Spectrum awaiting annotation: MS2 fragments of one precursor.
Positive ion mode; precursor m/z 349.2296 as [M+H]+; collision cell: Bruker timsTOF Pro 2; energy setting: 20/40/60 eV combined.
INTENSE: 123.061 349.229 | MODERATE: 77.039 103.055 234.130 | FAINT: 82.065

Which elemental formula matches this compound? C20H29FN2O2. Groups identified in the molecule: amide, tertiary amine, benzene ring, piperidine, morpholine, aryl fluoride. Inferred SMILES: C1CC(C(=O)N2CC(C)OC(C)C2)CCN1Cc1ccc(F)cc1C.
